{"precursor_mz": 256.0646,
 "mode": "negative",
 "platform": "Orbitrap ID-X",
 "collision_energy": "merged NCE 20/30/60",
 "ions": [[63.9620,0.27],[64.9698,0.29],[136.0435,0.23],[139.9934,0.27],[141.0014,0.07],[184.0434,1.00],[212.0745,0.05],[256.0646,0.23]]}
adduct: [M-H]-
neutral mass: 257.0722
precursor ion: C11H14NO4S-
fragments: 212.0745 C10H14NO2S-, 184.0434 C8H10NO2S-, 141.0014 C6H5O2S-, 139.9934 C6H4O2S-, 136.0435 C4H10NO2S-, 64.9698 HO2S-, 63.9620 O2S-
neutral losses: CO2 (carbon dioxide) to 212.0745
formula: C11H15NO4S
rdbe: 5
class: Benzenesulfonamides
groups: carboxylic acid; sulfonamide; benzene ring
name: Etebenecid
smiles: CCN(CC)S(=O)(=O)c1ccc(C(=O)O)cc1
